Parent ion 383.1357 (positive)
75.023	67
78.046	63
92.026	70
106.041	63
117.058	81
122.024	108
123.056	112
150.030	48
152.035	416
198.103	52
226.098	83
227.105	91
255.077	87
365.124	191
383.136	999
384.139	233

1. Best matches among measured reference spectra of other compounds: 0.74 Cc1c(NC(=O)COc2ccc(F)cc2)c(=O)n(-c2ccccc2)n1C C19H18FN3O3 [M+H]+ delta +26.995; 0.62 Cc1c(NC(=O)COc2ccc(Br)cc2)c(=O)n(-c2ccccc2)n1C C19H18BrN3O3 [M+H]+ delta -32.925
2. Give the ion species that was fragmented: [M+H]+
3. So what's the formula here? C19H18N4O5
4. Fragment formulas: 365.124 C19H17N4O4+; 226.098 C13H12N3O+; 152.035 C7H6NO3+; 122.024 C6H4NO2+; 75.023 C6H3+
5. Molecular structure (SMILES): Cc1c(NC(=O)COc2ccc([N+](=O)[O-])cc2)c(=O)n(-c2ccccc2)n1C
6. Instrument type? Bruker timsTOF Pro 2
7. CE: 20/40/60 eV combined
8. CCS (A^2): 195.4
